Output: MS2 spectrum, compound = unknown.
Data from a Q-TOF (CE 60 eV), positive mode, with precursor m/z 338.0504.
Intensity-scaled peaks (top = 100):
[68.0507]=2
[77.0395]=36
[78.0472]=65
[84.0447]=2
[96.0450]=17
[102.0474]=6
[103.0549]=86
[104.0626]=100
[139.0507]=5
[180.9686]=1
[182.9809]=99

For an [M+H]+ ion, the uncharged species has mass 338.0504 - 1.0073 = 337.0431 Da.
Elemental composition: C14H16BrN3O2, +1.6 ppm, RDBE 8.
Sub-formulas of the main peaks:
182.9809 C8H8Br+, loss of C6H9N3O2
104.0626 C8H8+, loss of C6H9BrN3O2
103.0549 C8H7+, loss of C6H10BrN3O2
96.0450 C5H6NO+, loss of C9H11BrN2O
77.0395 C6H5+, loss of C8H12BrN3O2; phenyl
Identified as Cc1cc(CNC(=O)NCc2cccc(C)c2Br)on1 (molecular formula C14H16BrN3O2).
